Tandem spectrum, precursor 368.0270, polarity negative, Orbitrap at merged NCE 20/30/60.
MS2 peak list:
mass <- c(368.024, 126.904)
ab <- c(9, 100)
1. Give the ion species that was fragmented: [M-H]-
2. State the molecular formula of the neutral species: C14H16IN3O
3. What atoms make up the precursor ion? C14H15IN3O-
4. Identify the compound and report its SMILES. O=C(Nc1c(C)nn(CC)c1C)c1cccc(I)c1
